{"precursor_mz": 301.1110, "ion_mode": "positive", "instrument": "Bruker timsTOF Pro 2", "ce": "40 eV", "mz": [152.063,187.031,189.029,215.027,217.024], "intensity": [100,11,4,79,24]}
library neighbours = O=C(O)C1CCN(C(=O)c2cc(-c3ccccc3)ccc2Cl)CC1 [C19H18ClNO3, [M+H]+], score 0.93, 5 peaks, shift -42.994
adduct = [M+H]+
formula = C17H17ClN2O
precursor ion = C17H18ClN2O+
name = 1-{4-chloro-[1,1'-biphenyl]-3-carbonyl}pyrrolidin-3-amine
smiles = C1C(N)CCN1C(=O)c1cc(-c2ccccc2)ccc1Cl
